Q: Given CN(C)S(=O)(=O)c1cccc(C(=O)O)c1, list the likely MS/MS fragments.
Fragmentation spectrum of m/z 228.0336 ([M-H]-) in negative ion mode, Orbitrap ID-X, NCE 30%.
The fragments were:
63.962	7	O2S-
64.970	9	HO2S-
108.012	100	C2H6NO2S-
141.001	17	C6H5O2S-
